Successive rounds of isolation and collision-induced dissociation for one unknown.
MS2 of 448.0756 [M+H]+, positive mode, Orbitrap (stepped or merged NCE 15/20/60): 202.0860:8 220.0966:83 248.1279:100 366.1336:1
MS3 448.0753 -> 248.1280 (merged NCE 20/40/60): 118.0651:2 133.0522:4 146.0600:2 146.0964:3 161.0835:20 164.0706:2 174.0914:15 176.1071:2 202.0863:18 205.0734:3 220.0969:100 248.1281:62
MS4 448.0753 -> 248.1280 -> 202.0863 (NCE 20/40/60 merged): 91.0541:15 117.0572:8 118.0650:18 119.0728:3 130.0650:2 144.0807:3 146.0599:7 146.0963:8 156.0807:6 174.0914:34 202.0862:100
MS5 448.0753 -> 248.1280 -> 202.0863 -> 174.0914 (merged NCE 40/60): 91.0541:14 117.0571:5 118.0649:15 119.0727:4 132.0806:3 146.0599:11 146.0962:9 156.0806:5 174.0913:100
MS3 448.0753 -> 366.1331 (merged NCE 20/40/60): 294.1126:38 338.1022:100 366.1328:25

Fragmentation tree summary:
C21H23BrNO5+ -(C7H5BrO2)-> C14H18NO3+ -(C2H6O)-> C12H12NO2+ -(CO)-> C11H12NO+
C21H23BrNO5+ -(BrH3)-> C21H20NO5+
Q: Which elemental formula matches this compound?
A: C21H22BrNO5
Q: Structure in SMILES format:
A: CCOC(=O)C1=C(CC)NC2=C(C(=O)CCC2)C1c1cc2c(cc1Br)OCO2
